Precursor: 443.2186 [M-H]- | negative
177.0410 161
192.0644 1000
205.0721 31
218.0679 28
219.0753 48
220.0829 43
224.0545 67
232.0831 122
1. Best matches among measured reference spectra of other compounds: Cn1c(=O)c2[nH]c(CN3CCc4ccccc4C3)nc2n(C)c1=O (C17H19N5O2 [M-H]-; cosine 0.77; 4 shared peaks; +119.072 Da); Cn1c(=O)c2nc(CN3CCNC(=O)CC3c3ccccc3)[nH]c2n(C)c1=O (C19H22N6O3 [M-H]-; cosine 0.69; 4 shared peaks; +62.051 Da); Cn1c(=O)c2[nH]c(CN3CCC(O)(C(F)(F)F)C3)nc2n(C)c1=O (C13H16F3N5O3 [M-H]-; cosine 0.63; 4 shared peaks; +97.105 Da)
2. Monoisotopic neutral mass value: 444.2274
3. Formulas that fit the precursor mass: C16H34ClFN6O5 (-1.0 ppm), C25H28N6O2 (-3.4 ppm), C22H37O7P (-4.1 ppm), C22H37ClF4S (+4.1 ppm), C14H33FN8O5S (-4.5 ppm); 63 CHNOPSFCl formulas within 5 ppm
4. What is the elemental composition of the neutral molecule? C25H28N6O2
5. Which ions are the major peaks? 232.0831 C10H10N5O2-, 192.0644 C8H8N4O2-, 177.0410 C7H5N4O2-
6. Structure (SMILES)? C1CN(Cc2nc3c([nH]2)c(=O)n(C)c(=O)n3C)CCN1C(c1ccccc1)c1ccccc1
7. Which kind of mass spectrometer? Orbitrap ID-X
8. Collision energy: NCE 60%
